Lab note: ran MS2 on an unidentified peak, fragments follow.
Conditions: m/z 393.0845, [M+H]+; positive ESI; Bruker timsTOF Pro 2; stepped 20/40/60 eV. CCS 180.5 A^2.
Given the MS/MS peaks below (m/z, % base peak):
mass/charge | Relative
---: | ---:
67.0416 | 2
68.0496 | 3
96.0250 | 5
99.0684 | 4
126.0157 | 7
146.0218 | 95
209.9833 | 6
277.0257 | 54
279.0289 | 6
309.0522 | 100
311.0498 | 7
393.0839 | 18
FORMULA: C14H15F3N4O4S
SMILES: COC1CC(c2nc(C)no2)N(S(=O)(=O)c2ccc(C(F)(F)F)nc2)C1
